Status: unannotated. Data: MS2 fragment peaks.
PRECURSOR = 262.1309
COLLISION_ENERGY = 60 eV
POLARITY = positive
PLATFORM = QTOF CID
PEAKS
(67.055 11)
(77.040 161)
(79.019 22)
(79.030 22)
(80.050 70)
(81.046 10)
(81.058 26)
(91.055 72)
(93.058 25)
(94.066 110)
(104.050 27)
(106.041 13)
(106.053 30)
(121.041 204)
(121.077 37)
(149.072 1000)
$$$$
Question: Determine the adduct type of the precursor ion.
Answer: [M+H]+
Question: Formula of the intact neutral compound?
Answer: C12H15N5O2
Question: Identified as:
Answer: N-[1-(1,2,4-oxadiazol-3-yl)ethyl]-4,5,6,7-tetrahydro-2H-indazole-3-carboxamide
Question: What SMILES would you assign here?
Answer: C1CCc2n[nH]c(C(=O)NC(C)c3ncon3)c2C1
